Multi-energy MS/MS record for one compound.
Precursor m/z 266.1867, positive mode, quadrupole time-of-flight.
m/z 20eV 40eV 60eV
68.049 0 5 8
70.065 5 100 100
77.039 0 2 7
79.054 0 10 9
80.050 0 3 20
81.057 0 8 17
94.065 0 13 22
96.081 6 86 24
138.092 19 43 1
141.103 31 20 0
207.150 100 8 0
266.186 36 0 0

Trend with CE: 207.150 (C12H19N2O+) dominant early, 70.065 (C4H8N+) dominant late.
ADDUCT	[M+H]+
FRAGMENTS	207.150 C12H19N2O+, 141.103 C7H13N2O+, 138.092 C8H12NO+, 96.081 C6H10N+, 94.065 C6H8N+, 81.057 C5H7N+, 80.050 C5H6N+, 70.065 C4H8N+
FORMULA	C14H23N3O2
SMILES	CC(C)(C)c1cnc(CN2CCCC2C(=O)NC)o1
